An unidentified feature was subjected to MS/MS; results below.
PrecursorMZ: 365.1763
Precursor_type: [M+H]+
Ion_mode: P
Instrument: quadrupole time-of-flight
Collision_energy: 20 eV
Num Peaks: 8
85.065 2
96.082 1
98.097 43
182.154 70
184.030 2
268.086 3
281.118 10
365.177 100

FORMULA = C16H24N6O2S
SMILES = Cc1nn2c(SCC3CCN(C(=O)C(C)(C)C)CC3)nnc2nc1O
